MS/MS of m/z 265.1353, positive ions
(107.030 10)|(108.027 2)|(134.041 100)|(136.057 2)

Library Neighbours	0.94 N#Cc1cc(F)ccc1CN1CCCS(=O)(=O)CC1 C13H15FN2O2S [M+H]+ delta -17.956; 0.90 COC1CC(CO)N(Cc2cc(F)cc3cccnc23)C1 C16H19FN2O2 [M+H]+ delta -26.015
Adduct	[M+H]+
Formula	C14H17FN2O2
Smiles	CN(Cc1ccc(F)c(C#N)c1)C1(CO)CCOC1
Instrument	Bruker timsTOF Pro 2
Collision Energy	40 eV
Ccs	164.0
